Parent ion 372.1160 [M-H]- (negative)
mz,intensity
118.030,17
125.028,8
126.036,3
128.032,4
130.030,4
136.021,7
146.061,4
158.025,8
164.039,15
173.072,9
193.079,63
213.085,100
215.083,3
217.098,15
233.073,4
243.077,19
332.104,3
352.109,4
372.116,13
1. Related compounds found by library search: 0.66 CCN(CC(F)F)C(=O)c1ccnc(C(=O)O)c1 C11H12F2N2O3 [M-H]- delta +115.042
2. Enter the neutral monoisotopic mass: 373.1238
3. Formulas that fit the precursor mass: C19H17F2N3O3 (-1.4 ppm), C15H24N3O4PS (+2.0 ppm), C11H24N3O9P (-4.7 ppm), C13H20ClN7O4 (-8.7 ppm); 106 CHNOPSFCl formulas within 10 ppm
4. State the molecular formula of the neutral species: C19H17F2N3O3
5. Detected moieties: amide; benzene ring; aryl fluoride
6. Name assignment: 2-[2-(1,2-benzoxazol-3-yl)-N-ethylacetamido]-N-(2,6-difluorophenyl)acetamide
7. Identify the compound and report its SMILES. c12ccccc1onc2CC(=O)N(CC)CC(=O)Nc1c(F)cccc1F
8. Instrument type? Bruker timsTOF Pro 2
9. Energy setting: 20/40/60 eV combined
10. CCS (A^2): 184.4
